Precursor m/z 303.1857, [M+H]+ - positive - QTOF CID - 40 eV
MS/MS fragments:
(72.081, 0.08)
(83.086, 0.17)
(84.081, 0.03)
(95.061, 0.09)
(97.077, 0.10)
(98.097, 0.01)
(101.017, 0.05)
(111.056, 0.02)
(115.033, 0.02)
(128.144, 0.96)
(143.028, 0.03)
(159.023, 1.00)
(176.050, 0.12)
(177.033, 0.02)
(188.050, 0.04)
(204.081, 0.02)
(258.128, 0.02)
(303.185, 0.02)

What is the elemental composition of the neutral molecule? C13H26N4O2S. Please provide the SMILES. Cc1nc(S(=O)(=O)NC(CC(C)C)CN(C)C)cn1C.
